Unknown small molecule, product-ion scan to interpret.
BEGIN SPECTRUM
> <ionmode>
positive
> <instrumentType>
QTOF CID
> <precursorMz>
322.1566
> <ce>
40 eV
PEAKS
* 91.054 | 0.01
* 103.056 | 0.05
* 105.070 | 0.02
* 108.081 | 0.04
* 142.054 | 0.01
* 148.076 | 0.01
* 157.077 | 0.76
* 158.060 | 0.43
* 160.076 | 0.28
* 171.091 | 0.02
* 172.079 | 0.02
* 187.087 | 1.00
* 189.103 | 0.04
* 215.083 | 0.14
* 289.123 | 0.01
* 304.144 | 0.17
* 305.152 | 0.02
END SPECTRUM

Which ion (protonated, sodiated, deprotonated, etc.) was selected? [M+H]+. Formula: C19H19N3O2. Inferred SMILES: C(C)c1ccc2nc(CC(=O)Nc3ccc(C)cc3)[nH]c(=O)c2c1.
